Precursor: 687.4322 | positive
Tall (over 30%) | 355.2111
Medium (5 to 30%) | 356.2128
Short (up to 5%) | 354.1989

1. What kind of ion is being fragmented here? [2M+Na]+
2. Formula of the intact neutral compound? C18H28N4O2
3. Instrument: Bruker timsTOF Pro 2
4. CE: 20/40/60 eV combined
5. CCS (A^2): 262.8
